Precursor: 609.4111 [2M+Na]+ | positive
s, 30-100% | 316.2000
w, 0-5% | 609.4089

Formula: C16H27N3O2
Fragments: 316.2000 C16H27N3NaO2+
Instrument: Bruker timsTOF Pro 2
Collision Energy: 20/40/60 eV combined
Ccs: 266.7
